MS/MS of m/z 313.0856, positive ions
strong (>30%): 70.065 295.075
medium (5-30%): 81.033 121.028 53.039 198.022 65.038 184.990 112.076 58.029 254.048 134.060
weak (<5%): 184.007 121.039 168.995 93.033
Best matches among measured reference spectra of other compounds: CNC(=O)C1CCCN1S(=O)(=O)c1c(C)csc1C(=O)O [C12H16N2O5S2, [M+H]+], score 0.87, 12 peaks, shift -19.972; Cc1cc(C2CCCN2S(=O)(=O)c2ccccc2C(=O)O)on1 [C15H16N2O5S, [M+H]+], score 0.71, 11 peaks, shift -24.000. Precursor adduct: [M+H]+. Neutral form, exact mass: 312.0780. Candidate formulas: C13H16N2O5S (+1.1 ppm), C8H17ClN6O3S (+3.8 ppm), C10H14F6O4 (-4.2 ppm); 35 CHNOPSFCl formulas within 5 ppm. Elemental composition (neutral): C13H16N2O5S. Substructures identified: carboxylic acid; amide; sulfonamide; benzene ring; pyrrolidine. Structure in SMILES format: CNC(=O)C1CCCN1S(=O)(=O)c1ccccc1C(=O)O. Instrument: Orbitrap ID-X, MSn scans merged into one pseudo-MS2. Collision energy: merged NCE 15/20/40/60.
